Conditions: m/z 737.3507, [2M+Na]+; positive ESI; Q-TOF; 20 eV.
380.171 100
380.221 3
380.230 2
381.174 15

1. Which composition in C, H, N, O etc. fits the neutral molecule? C18H23N5O3
